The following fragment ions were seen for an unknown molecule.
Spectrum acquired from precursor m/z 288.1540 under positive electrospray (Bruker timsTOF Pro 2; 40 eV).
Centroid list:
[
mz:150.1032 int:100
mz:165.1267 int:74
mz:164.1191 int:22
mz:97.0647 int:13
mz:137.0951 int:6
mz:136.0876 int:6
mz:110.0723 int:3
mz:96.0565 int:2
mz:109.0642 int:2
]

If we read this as [M+H]+, the neutral should be 288.1540 - 1.0073 = 287.1467 Da.
How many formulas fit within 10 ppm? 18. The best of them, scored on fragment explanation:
C16H21N3S +3.8 ppm, 100%
C12H21N3O5 -4.9 ppm, 100%
C13H25N3S2 -7.9 ppm, 100%
C16H21N3S or C12H21N3O5? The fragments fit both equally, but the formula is C16H21N3S (+3.8 ppm, RDBE 8).
Main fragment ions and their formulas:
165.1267 C9H15N3+, loss of C7H7S
164.1191 C9H14N3+, loss of C7H8S
150.1032 C8H12N3+, loss of C8H10S
137.0951 C7H11N3+, loss of C9H11S
136.0876 C7H10N3+, loss of C9H12S
97.0647 C4H7N3+, loss of C12H15S
Formula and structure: C16H21N3S; Cc1ccc(SCc2nnc3n2CC(C)(C)CC3)cc1
